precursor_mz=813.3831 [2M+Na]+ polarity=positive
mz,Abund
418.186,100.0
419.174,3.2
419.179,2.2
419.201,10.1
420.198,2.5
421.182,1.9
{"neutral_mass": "395.1957", "formula": "C21H25N5O3", "fragments": "418.186 C21H25N5NaO3+", "instrument": "Bruker timsTOF Pro 2", "collision_energy": "60 eV", "ccs": "279.3"}
